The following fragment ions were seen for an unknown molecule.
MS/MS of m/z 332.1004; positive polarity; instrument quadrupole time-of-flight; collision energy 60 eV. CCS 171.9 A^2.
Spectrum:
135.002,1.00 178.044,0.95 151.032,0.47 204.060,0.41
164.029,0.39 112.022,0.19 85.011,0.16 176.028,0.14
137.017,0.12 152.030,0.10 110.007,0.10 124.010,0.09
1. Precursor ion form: [M+H]+
2. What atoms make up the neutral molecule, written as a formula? C15H17N5S2
3. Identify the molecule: 1-[2-(1,3-thiazol-5-yl)ethyl]-4-{thieno[2,3-d]pyrimidin-4-yl}piperazine
4. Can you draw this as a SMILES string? c1nc(N2CCN(CCc3cncs3)CC2)c2ccsc2n1
